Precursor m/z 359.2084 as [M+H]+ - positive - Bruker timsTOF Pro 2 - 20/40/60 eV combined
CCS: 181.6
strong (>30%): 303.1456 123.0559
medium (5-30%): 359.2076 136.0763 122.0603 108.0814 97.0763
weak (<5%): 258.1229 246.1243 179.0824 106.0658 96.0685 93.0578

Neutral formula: C19H26N4O3
What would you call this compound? 1-tert-butyl-N-[4-(carbamoylmethoxy)-2-methylphenyl]-3,5-dimethyl-1H-pyrazole-4-carboxamide
What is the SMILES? CC(C)(C)n1nc(C)c(C(=O)Nc2ccc(OCC(N)=O)cc2C)c1C
